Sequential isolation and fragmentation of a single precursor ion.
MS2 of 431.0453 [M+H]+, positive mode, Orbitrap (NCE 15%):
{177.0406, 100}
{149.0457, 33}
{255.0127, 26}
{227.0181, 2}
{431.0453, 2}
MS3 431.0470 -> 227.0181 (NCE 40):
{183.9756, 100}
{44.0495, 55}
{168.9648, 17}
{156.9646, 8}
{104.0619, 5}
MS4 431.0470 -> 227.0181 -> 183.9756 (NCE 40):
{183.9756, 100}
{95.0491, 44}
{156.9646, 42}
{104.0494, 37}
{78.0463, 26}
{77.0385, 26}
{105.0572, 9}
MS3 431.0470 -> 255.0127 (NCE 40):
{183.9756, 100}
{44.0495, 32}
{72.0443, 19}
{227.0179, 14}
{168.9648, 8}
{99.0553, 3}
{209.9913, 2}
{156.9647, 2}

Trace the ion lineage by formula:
C17H16BrN6O3+ -(C8H4N4O3)-> C9H12BrN2+ -(C2H5N)-> C7H7BrN+
C17H16BrN6O3+ -(C7H4N4O2)-> C10H12BrN2O+
{"formula": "C17H15BrN6O3", "smiles": "O=C1NCCN(C(=O)Cn2ncn3nccc3c2=O)C1c1ccccc1Br"}
